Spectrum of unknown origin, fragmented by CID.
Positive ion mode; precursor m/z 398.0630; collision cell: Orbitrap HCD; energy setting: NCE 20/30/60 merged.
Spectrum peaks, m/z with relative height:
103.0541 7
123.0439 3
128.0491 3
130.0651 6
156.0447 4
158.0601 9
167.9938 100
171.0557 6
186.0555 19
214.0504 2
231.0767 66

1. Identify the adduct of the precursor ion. [M+H]+
2. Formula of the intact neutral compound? C19H15N3O3S2
3. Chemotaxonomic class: Cinnamic acids and derivatives / Hydroxycinnamic acids and derivatives
4. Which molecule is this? Tyrphostin AG 825
5. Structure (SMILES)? COc1cc(C=C(C#N)C(N)=O)cc(CSc2nc3ccccc3s2)c1O
